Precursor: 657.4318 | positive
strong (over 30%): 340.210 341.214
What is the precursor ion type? [2M+Na]+. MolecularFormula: C17H27N5O. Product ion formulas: 340.210 C17H27N5NaO+. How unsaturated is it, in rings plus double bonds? 7. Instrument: Bruker timsTOF Pro 2. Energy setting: 40 eV. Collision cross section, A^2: 266.6.
